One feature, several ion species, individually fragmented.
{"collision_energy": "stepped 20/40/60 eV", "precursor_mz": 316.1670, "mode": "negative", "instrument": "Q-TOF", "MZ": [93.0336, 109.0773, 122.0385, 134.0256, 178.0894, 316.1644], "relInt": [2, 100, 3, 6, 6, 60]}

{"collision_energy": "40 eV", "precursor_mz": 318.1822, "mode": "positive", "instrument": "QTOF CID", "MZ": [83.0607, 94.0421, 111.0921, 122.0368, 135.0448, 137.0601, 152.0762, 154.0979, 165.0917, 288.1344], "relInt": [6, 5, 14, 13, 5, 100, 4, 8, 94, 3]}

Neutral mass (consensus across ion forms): 317.1743 from 316.1670 as [M-H]-; 317.1749 from 318.1822 as [M+H]+
Q: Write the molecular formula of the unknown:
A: C17H23N3O3
Q: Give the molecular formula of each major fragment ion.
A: from the [M+H]+ precursor, 165.0917 C10H13O2+, 154.0979 C7H12N3O+, 137.0601 C8H9O2+, 122.0368 C5H4N3O+, 111.0921 C6H11N2+
Q: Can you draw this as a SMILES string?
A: CCOc1cc(CNC(=O)c2cc(CC)nn2C)ccc1OC
Q: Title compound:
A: N-[(3-ethoxy-4-methoxyphenyl)methyl]-3-ethyl-1-methyl-1H-pyrazole-5-carboxamide
